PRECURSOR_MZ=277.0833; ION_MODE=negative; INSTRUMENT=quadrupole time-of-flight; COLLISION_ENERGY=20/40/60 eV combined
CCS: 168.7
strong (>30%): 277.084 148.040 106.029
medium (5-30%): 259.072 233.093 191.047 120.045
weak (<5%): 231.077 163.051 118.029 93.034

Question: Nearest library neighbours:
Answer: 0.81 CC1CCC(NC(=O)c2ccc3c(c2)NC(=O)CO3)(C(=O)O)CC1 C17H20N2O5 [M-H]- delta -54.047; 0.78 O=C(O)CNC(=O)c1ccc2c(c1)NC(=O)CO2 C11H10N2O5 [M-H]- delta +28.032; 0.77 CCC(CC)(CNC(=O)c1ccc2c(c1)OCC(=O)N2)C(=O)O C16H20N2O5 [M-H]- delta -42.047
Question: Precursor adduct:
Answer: [M-H]-
Question: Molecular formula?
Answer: C13H14N2O5
Question: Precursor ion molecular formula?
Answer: C13H13N2O5-
Question: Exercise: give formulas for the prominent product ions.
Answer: 259.072 C13H11N2O4-, 233.093 C12H13N2O3-, 191.047 C9H7N2O3-, 148.040 C8H6NO2-, 120.045 C7H6NO-, 118.029 C7H4NO-, 106.029 C6H4NO-
Question: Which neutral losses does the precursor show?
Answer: H2O (water) to 259.072; CO2 (carbon dioxide) to 233.093
Question: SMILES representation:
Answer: O=C(O)CCCNC(=O)c1ccc2c(c1)OCC(=O)N2
Question: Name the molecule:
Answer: 4-[(3-oxo-3,4-dihydro-2H-1,4-benzoxazin-7-yl)formamido]butanoic acid
